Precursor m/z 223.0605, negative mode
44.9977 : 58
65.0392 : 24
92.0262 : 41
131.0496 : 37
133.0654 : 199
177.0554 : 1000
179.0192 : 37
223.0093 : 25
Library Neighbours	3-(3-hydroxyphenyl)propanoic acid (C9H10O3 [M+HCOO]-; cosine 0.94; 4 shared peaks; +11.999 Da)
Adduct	[M+HCOO]-
Neutral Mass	178.0630
Formula	C10H10O3
Neutral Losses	CH2O2 (formic acid from the adduct) to 177.0554
Groups	carboxylic acid; phenol; benzene ring
Smiles	c1ccc(C2CC2C(=O)O)cc1O
Name	2-(3-hydroxyphenyl)cyclopropane-1-carboxylic acid
Instrument	Orbitrap ID-X
Collision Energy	merged NCE 15/20/60
